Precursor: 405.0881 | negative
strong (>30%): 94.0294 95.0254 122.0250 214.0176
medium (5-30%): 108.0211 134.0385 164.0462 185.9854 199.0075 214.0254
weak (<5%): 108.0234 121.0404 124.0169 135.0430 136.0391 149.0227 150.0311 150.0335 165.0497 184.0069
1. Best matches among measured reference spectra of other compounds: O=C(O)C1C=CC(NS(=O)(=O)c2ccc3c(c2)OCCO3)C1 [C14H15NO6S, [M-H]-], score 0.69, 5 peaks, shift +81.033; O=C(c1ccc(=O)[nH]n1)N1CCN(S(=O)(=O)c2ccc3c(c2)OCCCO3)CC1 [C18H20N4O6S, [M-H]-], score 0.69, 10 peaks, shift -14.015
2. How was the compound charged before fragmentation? [M-H]-
3. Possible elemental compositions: C17H18N4O6S (+1.7 ppm), C12H16F2N8O4S (-7.3 ppm), C19H22Cl2F2O3 (+9.8 ppm); 220 CHNOPSFCl formulas within 10 ppm
4. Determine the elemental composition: C17H18N4O6S
5. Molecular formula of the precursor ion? C17H17N4O6S-
6. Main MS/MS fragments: 214.0176 C8H8NO4S-; 199.0075 C8H7O4S-; 185.9854 C6H4NO4S-; 184.0069 C7H6NO3S-; 164.0462 C7H6N3O2-; 108.0211 C4H2N3O-; 95.0254 C4H3N2O-; 94.0294 C5H4NO-
7. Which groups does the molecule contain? amide, sulfonamide, benzene ring, piperazine
8. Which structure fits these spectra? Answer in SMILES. O=C(c1ccc(=O)[nH]n1)N1CCN(S(=O)(=O)c2ccc3c(c2)OCCO3)CC1
9. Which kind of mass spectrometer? Bruker timsTOF Pro 2
10. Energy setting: 60 eV
11. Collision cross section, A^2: 181.6
